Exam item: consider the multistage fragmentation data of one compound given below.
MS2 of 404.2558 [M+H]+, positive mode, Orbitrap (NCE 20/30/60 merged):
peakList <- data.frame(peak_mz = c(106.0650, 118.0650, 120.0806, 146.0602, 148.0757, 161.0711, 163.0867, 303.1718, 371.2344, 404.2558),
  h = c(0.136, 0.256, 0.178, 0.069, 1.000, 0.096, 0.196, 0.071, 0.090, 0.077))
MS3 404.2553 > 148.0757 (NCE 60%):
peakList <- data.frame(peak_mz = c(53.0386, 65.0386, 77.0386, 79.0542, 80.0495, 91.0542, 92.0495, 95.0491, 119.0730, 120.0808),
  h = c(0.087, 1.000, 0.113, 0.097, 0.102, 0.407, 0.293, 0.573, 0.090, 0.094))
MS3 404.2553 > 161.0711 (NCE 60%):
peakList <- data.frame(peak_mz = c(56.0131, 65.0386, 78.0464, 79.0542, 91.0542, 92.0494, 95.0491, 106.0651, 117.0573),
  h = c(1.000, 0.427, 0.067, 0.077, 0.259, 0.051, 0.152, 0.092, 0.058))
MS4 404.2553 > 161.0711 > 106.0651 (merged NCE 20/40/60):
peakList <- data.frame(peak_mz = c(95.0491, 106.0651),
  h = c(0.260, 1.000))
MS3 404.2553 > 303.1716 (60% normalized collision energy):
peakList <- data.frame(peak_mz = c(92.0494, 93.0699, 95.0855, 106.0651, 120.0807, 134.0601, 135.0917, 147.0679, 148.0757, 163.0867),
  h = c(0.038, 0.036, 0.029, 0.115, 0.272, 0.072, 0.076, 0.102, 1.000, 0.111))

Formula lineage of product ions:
C22H34N3O4+ -(C13H24N2O3)-> C9H10NO+
C22H34N3O4+ -(C13H25NO3)-> C9H9N2O+ -(C2HNO)-> C7H8N+
C22H34N3O4+ -(C5H11NO)-> C17H23N2O3+
1. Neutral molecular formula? C22H33N3O4
2. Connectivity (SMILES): O=C(CCc1ccc(CNC(C(=O)OC2CCCC2)C2CCCCC2)cn1)NO
3. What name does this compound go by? HDAC-IN-3
